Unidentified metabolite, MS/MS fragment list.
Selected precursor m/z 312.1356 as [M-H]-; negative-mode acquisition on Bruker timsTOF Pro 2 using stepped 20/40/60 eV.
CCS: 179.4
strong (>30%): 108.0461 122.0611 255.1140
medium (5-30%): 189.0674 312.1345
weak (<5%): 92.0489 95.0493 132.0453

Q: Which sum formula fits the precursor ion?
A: C17H18N3O3-
Q: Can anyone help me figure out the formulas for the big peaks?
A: 255.1140 C15H15N2O2-; 189.0674 C10H9N2O2-; 122.0611 C7H8NO-; 108.0461 C6H6NO-
Q: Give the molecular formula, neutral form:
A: C17H19N3O3
Q: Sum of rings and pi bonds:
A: 10
Q: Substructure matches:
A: amide; benzene ring; pyridine
Q: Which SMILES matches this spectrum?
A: O=C(Cn1ccc(C)cc1=O)NC(C(=O)NC)c1ccccc1
